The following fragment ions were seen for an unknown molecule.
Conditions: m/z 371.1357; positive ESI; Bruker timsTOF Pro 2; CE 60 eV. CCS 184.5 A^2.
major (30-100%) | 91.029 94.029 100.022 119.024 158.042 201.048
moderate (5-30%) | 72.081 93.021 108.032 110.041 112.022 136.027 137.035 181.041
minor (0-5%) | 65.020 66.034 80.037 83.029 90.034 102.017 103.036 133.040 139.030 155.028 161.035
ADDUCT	[M+H]+
FORMULA	C16H20F2N4O2S
RDBE	8
SMILES	CC(C)N(CCc1nccs1)C(=O)Nc1cccc(OCC(F)F)n1
NAME	1-[6-(2,2-difluoroethoxy)pyridin-2-yl]-3-(propan-2-yl)-3-[2-(1,3-thiazol-2-yl)ethyl]urea
